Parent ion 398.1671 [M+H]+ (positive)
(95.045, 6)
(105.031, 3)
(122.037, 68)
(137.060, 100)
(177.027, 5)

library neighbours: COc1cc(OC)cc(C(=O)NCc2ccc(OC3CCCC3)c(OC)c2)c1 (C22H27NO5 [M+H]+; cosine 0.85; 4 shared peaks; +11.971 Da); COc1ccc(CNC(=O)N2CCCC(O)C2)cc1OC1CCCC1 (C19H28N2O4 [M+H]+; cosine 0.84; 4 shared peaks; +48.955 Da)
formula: C19H22F3N3O3
groups: amide; methoxy; benzene ring; pyrazole; trifluoromethyl
smiles: COc1ccc(CNC(=O)c2cnn(CC(F)(F)F)c2)cc1OC1CCCC1
instrument: Bruker timsTOF Pro 2
collision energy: 60 eV
ccs: 208.0
